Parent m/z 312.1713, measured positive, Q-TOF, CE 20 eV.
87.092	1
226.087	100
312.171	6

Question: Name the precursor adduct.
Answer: [M+H]+
Question: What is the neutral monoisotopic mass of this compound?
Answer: 311.1634
Question: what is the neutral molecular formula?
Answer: C18H21N3O2
Question: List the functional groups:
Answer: amide; methoxy; primary amine; aniline nitrogen; benzene ring; pyrrolidine
Question: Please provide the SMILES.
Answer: c1(Nc2ccccc2C(=O)N2CCC(N)C2)cccc(OC)c1
Question: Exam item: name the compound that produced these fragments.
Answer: (3R)-1-{2-[(3-methoxyphenyl)amino]benzoyl}pyrrolidin-3-amine
